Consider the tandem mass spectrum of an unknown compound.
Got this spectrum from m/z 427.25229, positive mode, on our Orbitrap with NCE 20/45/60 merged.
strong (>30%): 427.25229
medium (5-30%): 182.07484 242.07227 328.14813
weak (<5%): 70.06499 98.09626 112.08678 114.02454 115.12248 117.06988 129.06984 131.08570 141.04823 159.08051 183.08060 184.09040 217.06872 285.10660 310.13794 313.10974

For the [M+H]+ case the neutral comes to 427.25229 - 1.0073 = 426.2450 Da.
A 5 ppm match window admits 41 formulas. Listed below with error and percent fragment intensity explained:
C14H32F2N10OS +0.2 ppm, 64%
C16H30N10O4 -0.3 ppm, 70%
C24H34N4OS -0.7 ppm, 82%
C18H33F3N4O4 -0.9 ppm, 65%
Alternative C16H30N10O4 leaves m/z 114.02454 unexplained; C24H34N4OS annotates it as C4H6N2S+.
The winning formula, C24H34N4OS, shows a -0.7 ppm deviation and RDBE 10.
Interpreting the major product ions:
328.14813 C18H22N3OS+, loss of C6H13N
310.13794 C18H20N3S+, loss of C6H15NO
184.09040 C8H14N3S+, loss of C16H21NO
182.07484 C8H12N3S+, loss of C16H23NO
159.08051 C11H11O+, loss of C13H24N4S
Here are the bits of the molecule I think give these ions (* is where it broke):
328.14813 *Cc1csc(N2CCN(C(=O)CCCc3ccccc3)CC2)n1
184.09040 *Cc1csc(N2CCN(*)CC2)n1
182.07484 *Cc1csc(N2CCN(*)CC2)n1
The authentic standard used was 1-(4-{4-[(4-METHYLPIPERIDIN-1-YL)METHYL]-1,3-THIAZOL-2-YL}PIPERAZIN-1-YL)-4-PHENYLBUTAN-1-ONE, C24H34N4OS, SMILES CC1CCN(Cc2csc(N3CCN(C(=O)CCCc4ccccc4)CC3)n2)CC1.
